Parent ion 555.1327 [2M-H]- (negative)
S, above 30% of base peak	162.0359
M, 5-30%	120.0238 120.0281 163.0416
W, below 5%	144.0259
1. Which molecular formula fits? C13H11FN2O4
2. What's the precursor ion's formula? C26H21F2N4O8-
3. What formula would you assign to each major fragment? 162.0359 C9H5FNO-
4. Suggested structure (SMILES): O=C(O)CCNC(=O)c1cc(-c2ccc(F)cc2)on1
5. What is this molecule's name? 3-{[5-(4-fluorophenyl)-1,2-oxazol-3-yl]formamido}propanoic acid
6. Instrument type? Bruker timsTOF Pro 2
7. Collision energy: 40 eV
8. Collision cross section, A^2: 217.5
